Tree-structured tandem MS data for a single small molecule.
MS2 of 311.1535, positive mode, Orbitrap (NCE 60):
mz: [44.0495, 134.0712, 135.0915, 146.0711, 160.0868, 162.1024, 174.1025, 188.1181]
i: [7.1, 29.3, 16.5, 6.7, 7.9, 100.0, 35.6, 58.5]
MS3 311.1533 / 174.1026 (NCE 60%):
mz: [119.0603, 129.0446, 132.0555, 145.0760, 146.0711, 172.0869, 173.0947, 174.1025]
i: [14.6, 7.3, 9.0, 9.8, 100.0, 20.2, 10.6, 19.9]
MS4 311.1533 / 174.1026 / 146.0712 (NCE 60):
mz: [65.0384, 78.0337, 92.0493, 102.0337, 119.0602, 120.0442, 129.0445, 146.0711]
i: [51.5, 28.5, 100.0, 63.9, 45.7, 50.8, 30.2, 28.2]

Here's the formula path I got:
C14H23N4O2S+, minus C4H11NO2S gives C10H12N3+, minus C2H4 gives C8H8N3+
{"adduct": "[M+H]+", "formula": "C14H22N4O2S", "smiles": "c12ncnc(N3CC(CN(C)S(C)(=O)=O)C3)c1CCCC2"}
